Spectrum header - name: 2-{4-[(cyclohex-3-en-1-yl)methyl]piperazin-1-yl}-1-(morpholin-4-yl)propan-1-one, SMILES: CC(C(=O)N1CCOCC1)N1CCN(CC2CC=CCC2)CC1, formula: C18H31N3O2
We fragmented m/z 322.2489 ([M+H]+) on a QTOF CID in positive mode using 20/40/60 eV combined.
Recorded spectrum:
# ABUNDANT (> 30 %)
207.1862 [C13H23N2+] / 322.2497 [C18H32N3O2+]
# LESS ABUNDANT (5–30 %)
84.0819 [C5H10N+] / 111.0929 [C6H11N2+] / 153.1397 [C9H17N2+]
# LOW ABUNDANCE (≤ 5 %)
96.0820 [C6H10N+] / 97.0772 [C5H9N2+] / 112.1001 [C6H12N2+] / 127.1238 [C7H15N2+] / 150.1286 [C10H16N+] / 178.1476 [C11H18N2+]
Collision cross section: 179.1
